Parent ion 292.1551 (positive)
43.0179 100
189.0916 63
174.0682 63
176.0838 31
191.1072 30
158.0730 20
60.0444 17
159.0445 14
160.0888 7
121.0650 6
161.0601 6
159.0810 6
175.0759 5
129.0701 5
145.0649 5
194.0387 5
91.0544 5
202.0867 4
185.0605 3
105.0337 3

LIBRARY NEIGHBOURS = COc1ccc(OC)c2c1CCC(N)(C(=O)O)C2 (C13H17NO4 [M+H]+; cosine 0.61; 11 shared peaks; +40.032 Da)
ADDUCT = [M+H]+
FORMULA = C16H21NO4
FRAGMENTS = 191.1072 C12H15O2+, 189.0916 C12H13O2+, 176.0838 C11H12O2+, 174.0682 C11H10O2+, 160.0888 C11H12O+, 158.0730 C11H10O+, 60.0444 C2H6NO+, 43.0179 C2H3O+
GROUPS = amide, ketone, methoxy, benzene ring
SMILES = COc1ccc(OC)c2c1CCC(NC(C)=O)(C(C)=O)C2
INSTRUMENT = Orbitrap ID-X
COLLISION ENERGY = 60% (normalized)
